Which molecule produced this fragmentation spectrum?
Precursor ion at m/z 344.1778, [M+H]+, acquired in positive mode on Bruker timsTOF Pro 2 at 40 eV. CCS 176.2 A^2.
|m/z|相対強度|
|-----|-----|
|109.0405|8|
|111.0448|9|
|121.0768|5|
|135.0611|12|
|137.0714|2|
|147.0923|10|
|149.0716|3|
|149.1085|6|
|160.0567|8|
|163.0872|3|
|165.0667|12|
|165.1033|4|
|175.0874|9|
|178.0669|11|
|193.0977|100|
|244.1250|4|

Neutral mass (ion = [M+H]+): 344.1778 - 1.0073 = 343.1705 Da.
Accurate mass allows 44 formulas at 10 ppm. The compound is C19H22FN3O2 (+2.7 ppm, 10 rings plus double bonds).
Annotated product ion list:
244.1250 C14H15FN3+, loss of C5H8O2
193.0977 C10H13N2O2+, loss of C9H10FN
178.0669 C10H9FNO+, loss of C9H14N2O
165.0667 C8H9N2O2+, loss of C11H14FN
160.0567 C10H7FN+, loss of C9H16N2O2
135.0611 C9H8F+, loss of C10H15N3O2
111.0448 C6H7O2+, loss of C13H16FN3
Identity: 5-fluoro-2-[(2R,3R)-2-(1-methyl-1H-imidazol-2-yl)oxane-3-carbonyl]-1,2,3,4-tetrahydroisoquinoline, C19H22FN3O2, structure Cn1ccnc1C1OCCCC1C(=O)N1CCc2c(F)cccc2C1.
Spatial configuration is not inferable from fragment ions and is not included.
